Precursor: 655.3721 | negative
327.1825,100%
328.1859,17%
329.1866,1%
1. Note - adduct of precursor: [2M-H]-
2. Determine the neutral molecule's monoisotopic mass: 328.1899
3. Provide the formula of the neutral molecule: C18H24N4O2
4. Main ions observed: 327.1825 C18H23N4O2-
5. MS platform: Bruker timsTOF Pro 2
6. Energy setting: 20 eV
7. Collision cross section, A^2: 246.4
